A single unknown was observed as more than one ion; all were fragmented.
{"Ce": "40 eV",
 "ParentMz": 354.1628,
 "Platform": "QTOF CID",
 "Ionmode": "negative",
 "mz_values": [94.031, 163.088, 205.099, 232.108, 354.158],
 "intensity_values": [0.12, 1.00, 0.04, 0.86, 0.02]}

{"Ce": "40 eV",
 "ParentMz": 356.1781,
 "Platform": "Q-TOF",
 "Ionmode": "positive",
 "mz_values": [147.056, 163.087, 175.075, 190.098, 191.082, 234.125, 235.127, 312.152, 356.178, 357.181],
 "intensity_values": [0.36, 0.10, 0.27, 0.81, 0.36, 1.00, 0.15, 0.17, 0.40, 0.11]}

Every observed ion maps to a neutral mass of 355.1701 from 354.1628 as [M-H]-, 355.1708 from 356.1781 as [M+H]+.
Based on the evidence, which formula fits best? C20H22FN3O2. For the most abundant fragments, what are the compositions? from the [M+H]+ precursor, 312.152 C18H19FN3O+; 234.125 C12H16N3O2+; 191.082 C10H11N2O2+. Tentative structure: C(=O)(NC1CC(c2ccccc2F)C1)c1ccc(N2CCOCC2)nc1.
